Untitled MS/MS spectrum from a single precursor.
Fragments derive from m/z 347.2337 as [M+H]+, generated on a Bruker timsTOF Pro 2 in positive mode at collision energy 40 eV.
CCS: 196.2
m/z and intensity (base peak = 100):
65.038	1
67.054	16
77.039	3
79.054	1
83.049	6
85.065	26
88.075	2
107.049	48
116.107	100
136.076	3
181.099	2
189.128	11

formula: C20H30N2O3
smiles: C1CCC(Oc2cccc(CNC(=O)N(C)C3CCOCC3)c2)CC1
